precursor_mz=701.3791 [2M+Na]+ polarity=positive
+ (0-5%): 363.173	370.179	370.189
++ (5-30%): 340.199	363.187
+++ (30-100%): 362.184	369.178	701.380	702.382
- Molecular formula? C20H25N3O2
- Calculated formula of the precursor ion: C40H50N6NaO4+
- Which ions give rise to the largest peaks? 362.184 C20H25N3NaO2+
- MS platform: Bruker timsTOF Pro 2
- Which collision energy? 20 eV
- CCS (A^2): 248.1
